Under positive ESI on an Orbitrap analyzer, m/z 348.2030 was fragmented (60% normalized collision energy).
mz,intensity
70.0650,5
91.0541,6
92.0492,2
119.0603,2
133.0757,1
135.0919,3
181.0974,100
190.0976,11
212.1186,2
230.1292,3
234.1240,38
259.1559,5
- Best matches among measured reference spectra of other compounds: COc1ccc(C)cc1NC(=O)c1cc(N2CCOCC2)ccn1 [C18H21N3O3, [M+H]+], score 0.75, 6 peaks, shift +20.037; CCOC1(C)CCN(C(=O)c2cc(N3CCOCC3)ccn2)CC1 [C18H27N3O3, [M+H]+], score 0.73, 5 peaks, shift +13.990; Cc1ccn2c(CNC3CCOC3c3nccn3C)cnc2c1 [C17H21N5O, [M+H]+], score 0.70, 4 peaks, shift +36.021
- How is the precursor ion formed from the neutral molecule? [M+H]+
- What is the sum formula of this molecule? C17H25N5O3
- Structure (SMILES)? CCNC(=O)N1CCN(C(=O)c2cc(N3CCOCC3)ccn2)CC1
